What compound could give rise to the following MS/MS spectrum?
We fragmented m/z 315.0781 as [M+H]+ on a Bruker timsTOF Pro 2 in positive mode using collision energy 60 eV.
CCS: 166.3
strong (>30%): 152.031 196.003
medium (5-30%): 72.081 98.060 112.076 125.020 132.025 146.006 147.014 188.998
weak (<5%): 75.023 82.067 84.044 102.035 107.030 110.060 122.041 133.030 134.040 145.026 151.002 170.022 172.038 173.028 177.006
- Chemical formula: C14H13F3N2OS
- Substructures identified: amide, nitrile, thioether, benzene ring, trifluoromethyl
- Tentative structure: CN(C(=O)CSc1ccc(C#N)c(C(F)(F)F)c1)C1CC1
